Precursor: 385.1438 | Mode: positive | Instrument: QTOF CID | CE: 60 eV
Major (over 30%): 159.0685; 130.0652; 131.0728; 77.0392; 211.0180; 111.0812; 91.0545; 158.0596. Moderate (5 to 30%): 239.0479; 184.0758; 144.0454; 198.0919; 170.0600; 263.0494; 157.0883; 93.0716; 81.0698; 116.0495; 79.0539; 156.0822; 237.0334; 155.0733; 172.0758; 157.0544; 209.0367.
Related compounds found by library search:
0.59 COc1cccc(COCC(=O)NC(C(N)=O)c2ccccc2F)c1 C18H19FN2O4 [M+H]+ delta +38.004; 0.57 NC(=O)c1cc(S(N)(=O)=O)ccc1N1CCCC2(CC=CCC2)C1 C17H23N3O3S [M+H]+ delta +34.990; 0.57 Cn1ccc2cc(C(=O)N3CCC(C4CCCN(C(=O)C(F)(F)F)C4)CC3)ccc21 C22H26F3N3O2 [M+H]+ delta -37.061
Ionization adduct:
[M+H]+
Neutral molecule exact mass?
384.1355
Which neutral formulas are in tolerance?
C17H24N2O6S (+2.6 ppm), C16H27Cl2FN2O3 (-4.6 ppm), C15H18F6N4O (-5.1 ppm); 126 CHNOPSFCl formulas within 10 ppm
Formula:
C17H24N2O6S
Which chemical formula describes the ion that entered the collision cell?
C17H25N2O6S+
Product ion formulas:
239.0479 C10H11N2O3S+; 159.0685 C10H9NO+; 158.0596 C10H8NO+; 131.0728 C9H9N+; 130.0652 C9H8N+; 111.0812 C7H11O+; 91.0545 C7H7+; 77.0392 C6H5+
SMILES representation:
CC1CC2(CCO1)CN(c1ccc(S(N)(=O)=O)cc1C(=O)O)CC(C)O2
